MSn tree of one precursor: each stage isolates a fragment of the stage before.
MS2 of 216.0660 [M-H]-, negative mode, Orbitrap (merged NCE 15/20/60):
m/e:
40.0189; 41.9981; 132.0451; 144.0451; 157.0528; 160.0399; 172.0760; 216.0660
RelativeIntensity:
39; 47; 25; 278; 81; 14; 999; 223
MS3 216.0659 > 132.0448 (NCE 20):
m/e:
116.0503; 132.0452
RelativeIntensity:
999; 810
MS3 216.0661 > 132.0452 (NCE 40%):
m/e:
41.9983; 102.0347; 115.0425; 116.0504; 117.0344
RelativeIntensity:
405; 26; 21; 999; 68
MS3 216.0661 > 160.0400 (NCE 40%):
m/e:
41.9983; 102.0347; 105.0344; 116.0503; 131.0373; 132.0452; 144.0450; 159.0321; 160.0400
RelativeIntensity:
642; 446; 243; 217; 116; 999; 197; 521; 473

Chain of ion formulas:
C12H10NO3- -(C3H4O)-> C9H6NO2-
FORMULA: C12H11NO3
SMILES: CC(C(=O)O)n1ccc2ccccc2c1=O
